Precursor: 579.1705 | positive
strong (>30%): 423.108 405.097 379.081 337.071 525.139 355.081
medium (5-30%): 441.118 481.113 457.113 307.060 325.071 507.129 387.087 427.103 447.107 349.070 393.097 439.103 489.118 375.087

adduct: [M+H]+
neutral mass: 578.1636
candidate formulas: C27H30O14 (-0.6 ppm), C20H32ClF4N6O3PS (+2.3 ppm), C26H34ClF2O8P (-2.7 ppm), C22H29F6N2O7P (+2.7 ppm), C31H29Cl2FN4O2 (-3.3 ppm); 405 CHNOPSFCl formulas within 5 ppm
formula: C27H30O14
precursor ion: C27H31O14+
fragments: 423.108 C23H19O8+; 405.097 C23H17O7+; 379.081 C21H15O7+
np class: Shikimates and Phenylpropanoids > Flavonoids > Flavones
groups: phenol; alcohol; benzene ring
name: Isoviolanthin
smiles: CC1OC(c2c(O)c(C3OC(CO)C(O)C(O)C3O)c3oc(-c4ccc(O)cc4)cc(=O)c3c2O)C(O)C(O)C1O
main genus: Angiopteris
instrument: Orbitrap ID-X
collision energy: 30% (normalized)
